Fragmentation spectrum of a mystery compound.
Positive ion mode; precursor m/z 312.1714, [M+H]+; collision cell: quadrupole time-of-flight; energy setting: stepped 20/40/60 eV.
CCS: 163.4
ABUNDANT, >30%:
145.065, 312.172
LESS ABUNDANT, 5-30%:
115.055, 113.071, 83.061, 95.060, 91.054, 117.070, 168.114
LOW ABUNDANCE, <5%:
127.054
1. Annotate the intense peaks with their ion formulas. 145.065 C10H9O+; 115.055 C9H7+; 113.071 C5H9N2O+
2. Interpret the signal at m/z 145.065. C10H9O+
3. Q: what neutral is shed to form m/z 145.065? C8H13N3O
4. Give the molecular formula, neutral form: C18H21N3O2
5. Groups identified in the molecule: secondary amine, benzene ring, furan, pyrazole
6. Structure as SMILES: c1(C)oc2ccccc2c1CNC1CCOC1c1ccnn1C
7. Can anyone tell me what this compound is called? (2S,3S)-N-[(2-methyl-1-benzofuran-3-yl)methyl]-2-(1-methyl-1H-pyrazol-5-yl)oxolan-3-amine
